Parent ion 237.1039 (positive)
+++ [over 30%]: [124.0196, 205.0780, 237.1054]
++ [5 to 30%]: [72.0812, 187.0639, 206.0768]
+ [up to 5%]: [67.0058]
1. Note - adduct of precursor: [M+H-H2O]+
2. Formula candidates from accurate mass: C12H15FN2O3 (+2.0 ppm), C6H16FN6O2P (+6.1 ppm), C12H18N2O2S (-6.7 ppm), C10H12F2N6 (-7.7 ppm), C10H15ClN6 (+9.9 ppm); 20 CHNOPSFCl formulas within 10 ppm
3. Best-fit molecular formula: C12H15FN2O3
4. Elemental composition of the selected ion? C12H14FN2O2+
5. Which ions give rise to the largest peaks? 205.0780 C11H10FN2O+, 124.0196 C6H3FNO+, 72.0812 C4H10N+
6. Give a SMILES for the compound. COC1CC(CO)N(C(=O)c2ccncc2F)C1
7. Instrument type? Bruker timsTOF Pro 2
8. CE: 20 eV
9. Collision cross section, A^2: 150.8
